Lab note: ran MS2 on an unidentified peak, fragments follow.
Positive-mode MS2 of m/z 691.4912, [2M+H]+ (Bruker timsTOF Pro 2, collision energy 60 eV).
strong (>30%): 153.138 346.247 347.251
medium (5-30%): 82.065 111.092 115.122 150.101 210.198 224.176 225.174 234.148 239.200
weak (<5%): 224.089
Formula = C20H31N3O2
Smiles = CCC(Oc1ccccc1C)C(=O)N1CC(N2CCN(CC)CC2)C1
